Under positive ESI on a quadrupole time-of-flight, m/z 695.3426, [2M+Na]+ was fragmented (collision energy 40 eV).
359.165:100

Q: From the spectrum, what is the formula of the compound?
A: C17H22F2N4O
Q: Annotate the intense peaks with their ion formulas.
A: 359.165 C17H22F2N4NaO+
